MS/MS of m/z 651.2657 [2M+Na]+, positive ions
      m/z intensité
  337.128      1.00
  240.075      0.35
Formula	C16H18N4O3
Precursor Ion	C32H36N8NaO6+
Smiles	C(C(=O)N(CC(=O)O)C1CC1)c1nnn(-c2ccccc2)c1C
Instrument	Bruker timsTOF Pro 2
Collision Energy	20/40/60 eV combined
Ccs	245.0
